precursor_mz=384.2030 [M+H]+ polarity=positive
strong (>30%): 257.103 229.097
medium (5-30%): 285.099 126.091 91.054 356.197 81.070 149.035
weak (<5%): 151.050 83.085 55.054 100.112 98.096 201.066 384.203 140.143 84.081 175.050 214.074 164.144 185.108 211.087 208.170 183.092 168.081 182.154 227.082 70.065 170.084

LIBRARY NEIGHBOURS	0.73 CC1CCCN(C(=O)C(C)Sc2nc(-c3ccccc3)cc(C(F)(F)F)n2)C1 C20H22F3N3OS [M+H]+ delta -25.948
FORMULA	C20H25N5O3
FRAGMENTS	285.099 C14H13N4O3+, 257.103 C13H13N4O2+, 126.091 C7H12NO+
GROUPS	carboxylic acid; amide; pyridine; piperidine
SMILES	c1(C(=O)O)cncc(-n2cc(CC(C(=O)N3CCCC(C)C3)C3CC3)nn2)c1
NAME	5-{4-[2-cyclopropyl-3-(3-methylpiperidin-1-yl)-3-oxopropyl]-1H-1,2,3-triazol-1-yl}pyridine-3-carboxylic acid
INSTRUMENT	Orbitrap ID-X
COLLISION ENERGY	NCE 30%
